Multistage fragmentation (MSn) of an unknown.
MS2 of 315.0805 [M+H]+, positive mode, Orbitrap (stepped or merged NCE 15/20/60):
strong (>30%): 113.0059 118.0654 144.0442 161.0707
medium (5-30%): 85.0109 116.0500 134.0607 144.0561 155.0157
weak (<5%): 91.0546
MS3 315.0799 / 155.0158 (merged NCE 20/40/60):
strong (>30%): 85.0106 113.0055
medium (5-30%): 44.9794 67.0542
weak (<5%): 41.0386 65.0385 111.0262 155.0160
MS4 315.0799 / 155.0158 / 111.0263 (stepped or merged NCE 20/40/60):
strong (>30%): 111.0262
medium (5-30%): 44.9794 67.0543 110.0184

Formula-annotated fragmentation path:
C16H15N2O3S+, minus C9H8N2O gives C7H7O2S+, minus CO2 gives C6H7S+
formula	C16H14N2O3S
smiles	C(=O)(O)CC(NC(=O)c1ccc2cc[nH]c2c1)c1cccs1
